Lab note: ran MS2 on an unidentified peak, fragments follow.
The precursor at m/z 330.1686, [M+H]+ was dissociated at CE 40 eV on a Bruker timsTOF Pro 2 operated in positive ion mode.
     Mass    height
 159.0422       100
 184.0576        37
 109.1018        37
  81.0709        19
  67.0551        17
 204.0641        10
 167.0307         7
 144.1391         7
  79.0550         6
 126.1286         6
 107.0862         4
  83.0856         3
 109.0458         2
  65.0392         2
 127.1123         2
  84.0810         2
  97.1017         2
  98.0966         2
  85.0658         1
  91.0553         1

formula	C17H22F3NO2
smiles	FC(F)(F)c1cccc(CC(=O)NCCC2CCOC(C)C2)c1
